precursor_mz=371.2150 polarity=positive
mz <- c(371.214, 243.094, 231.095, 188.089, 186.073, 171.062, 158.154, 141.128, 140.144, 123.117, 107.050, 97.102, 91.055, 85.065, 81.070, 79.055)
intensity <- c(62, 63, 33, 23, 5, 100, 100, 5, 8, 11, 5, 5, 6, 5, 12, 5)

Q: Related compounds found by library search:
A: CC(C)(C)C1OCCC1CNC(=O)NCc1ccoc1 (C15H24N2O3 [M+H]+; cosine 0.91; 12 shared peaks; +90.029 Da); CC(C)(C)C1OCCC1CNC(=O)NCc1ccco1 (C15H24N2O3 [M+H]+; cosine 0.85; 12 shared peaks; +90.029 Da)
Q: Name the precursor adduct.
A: [M+H]+
Q: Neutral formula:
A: C19H28F2N2O3
Q: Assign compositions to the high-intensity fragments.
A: 243.094 C11H13F2N2O2+, 231.095 C10H13F2N2O2+, 188.089 C9H12F2NO+, 171.062 C9H9F2O+, 158.154 C9H20NO+, 140.144 C9H18N+, 123.117 C9H15+, 81.070 C6H9+
Q: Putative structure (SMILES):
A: CC(C)(C)C1OCCC1CNC(=O)NCc1cccc(OCC(F)F)c1
Q: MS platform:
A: Bruker timsTOF Pro 2
Q: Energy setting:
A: stepped 20/40/60 eV
Q: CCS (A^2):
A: 186.2
